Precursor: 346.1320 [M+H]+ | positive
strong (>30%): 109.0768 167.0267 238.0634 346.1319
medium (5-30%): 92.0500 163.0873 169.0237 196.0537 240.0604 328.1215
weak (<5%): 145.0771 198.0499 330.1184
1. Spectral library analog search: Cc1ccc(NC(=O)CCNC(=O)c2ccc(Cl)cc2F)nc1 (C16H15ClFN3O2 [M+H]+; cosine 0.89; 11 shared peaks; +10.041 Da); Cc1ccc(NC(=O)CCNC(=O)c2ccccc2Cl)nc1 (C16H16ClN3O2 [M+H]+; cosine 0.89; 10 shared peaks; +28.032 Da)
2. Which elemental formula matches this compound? C18H20ClN3O2
3. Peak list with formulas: 328.1215 C18H19ClN3O+, 238.0634 C12H13ClNO2+, 167.0267 C9H8ClO+, 163.0873 C9H11N2O+, 109.0768 C6H9N2+
4. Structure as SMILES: Cc1cc(Cl)c(C(=O)NCCC(=O)NCc2ccccn2)cc1C
5. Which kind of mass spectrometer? Bruker timsTOF Pro 2
6. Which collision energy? 20 eV
7. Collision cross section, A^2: 179.9
